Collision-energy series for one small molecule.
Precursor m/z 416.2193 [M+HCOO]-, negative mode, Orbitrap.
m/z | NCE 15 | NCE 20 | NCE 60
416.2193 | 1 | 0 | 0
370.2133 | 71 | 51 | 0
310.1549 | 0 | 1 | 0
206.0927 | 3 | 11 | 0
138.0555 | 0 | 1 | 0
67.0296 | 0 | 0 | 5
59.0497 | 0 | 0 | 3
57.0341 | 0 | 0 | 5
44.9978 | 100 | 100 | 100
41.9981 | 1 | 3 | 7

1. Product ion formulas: 370.2133 C21H28N3O3-; 206.0927 C10H12N3O2-
2. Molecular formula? C21H29N3O3
3. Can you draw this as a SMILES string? CC(C)OCc1ccccc1CC(=O)NC1CC(Cn2cccn2)CC1O
